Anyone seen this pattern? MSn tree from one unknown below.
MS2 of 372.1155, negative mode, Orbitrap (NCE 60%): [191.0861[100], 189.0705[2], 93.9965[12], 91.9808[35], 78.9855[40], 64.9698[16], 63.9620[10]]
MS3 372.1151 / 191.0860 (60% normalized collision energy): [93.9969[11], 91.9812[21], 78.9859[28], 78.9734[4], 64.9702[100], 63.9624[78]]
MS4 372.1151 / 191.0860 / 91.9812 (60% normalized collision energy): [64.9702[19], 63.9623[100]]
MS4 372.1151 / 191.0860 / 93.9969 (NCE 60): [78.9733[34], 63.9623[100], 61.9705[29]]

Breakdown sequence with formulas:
C16H23ClN3O3S-, minus C9H8ClNO gives C7H15N2O2S-, minus C6H13N gives CH2NO2S-
C16H23ClN3O3S-, minus C9H8ClNO gives C7H15N2O2S-, minus C6H11N gives CH4NO2S-
Adduct: [M-H]-
Formula: C16H24ClN3O3S
Smiles: CS(=O)(=O)NCC1CCCCN1C(=O)NCCc1ccc(Cl)cc1
